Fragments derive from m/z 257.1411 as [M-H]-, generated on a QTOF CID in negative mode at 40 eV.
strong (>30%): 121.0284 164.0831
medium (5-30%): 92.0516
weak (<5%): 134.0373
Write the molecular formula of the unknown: C14H18N4O. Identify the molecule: N-(3-butyl-1H-pyrazol-5-yl)-5-methylpyridine-3-carboxamide. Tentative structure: c1(CCCC)cc(NC(=O)c2cncc(C)c2)[nH]n1.
